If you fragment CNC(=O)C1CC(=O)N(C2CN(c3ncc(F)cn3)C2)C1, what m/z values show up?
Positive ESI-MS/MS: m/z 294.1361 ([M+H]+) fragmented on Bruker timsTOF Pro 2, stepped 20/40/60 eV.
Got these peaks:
Dominant, 30-100%: 152.0629, 294.1368
Intermediate, 5-30%: 97.0204, 126.0485
Minor, 0-5%: 99.0358, 164.0633, 169.0979, 181.0932, 276.1259
